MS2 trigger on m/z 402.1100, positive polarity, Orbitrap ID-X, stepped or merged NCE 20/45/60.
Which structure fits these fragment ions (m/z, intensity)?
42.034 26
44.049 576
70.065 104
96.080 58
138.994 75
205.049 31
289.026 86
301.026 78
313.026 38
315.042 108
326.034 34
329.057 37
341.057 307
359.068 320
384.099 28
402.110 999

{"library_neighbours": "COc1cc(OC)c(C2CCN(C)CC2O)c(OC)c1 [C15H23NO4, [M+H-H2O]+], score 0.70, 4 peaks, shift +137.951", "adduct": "[M+H]+", "candidate_formulas": "C21H20ClNO5 (-0.7 ppm), C12H22ClFN5O5P (-1.0 ppm), C9H23ClF2N5O6P (-3.8 ppm), C10H23Cl2F2N5O5 (-4.3 ppm), C11H21Cl2F4N5O2 (+4.7 ppm); 90 CHNOPSFCl formulas within 5 ppm", "formula": "C21H20ClNO5", "fragments": "359.068 C19H16ClO5+; 341.057 C19H14ClO4+; 315.042 C17H12ClO4+; 301.026 C16H10ClO4+; 289.026 C15H10ClO4+; 96.080 C6H10N+; 70.065 C4H8N+; 44.049 C2H6N+", "diagnostic_ions": "70.065 = pyrrolinium (proline/pyrrolidine immonium)", "class": "Phenylpropanoids and polyketides > Flavonoids > Flavones", "smiles": "CN1CCC(c2c(O)cc(O)c3c(=O)cc(-c4ccccc4Cl)oc23)C1CO", "name": "riviciclib"}
